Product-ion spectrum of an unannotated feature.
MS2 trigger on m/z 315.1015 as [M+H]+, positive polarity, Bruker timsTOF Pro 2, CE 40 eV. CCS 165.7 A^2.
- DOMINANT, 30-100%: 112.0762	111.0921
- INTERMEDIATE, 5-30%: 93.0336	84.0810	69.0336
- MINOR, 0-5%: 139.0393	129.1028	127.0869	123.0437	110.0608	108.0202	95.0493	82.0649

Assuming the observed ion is [M+H]+, M is 315.1015 - 1.0073 = 314.0942 Da.
Elemental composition C13H18N2O5S (+1.8 ppm, RDBE 6), picked from 62 formulas within 10 ppm.
Product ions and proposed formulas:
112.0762 C6H10NO+, loss of C7H9NO4S
111.0921 C6H11N2+, loss of C7H8O5S
93.0336 C6H5O+, loss of C7H14N2O4S
84.0810 C5H10N+, loss of C8H9NO5S
69.0336 C4H5O+, loss of C9H14N2O4S
These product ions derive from COc1cccc(O)c1S(=O)(=O)NCCN1CCCC1=O, molecular formula C13H18N2O5S.
